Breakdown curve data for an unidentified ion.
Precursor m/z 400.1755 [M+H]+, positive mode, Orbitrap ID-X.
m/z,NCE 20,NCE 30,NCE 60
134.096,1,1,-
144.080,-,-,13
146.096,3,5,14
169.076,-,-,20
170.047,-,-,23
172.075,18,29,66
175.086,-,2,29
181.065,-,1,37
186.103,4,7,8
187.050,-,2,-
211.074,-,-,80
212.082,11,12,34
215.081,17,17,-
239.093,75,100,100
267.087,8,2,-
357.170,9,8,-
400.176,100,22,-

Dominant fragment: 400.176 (C23H22N5O2+) at low energy, 239.093 (C13H11N4O+) at high energy.
FORMULA	C23H21N5O2
SMILES	Cc1nc(-c2ccccc2)cc2nn(CC(=O)N3CCCc4ccccc43)c(=O)n12
